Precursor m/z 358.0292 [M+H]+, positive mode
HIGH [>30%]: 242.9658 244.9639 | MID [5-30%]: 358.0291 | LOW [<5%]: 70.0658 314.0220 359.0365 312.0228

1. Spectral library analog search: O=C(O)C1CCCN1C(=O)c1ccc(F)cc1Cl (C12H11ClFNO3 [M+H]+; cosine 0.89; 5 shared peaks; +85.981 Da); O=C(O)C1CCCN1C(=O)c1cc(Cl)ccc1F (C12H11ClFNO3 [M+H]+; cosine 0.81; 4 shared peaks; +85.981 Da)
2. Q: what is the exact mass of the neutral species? 357.0212
3. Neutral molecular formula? C14H16BrNO5
4. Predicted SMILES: COc1cc(C(=O)N2CCCC2C(=O)O)cc(OC)c1Br
5. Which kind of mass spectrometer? Bruker timsTOF Pro 2
6. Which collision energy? 20 eV
7. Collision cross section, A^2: 172.8
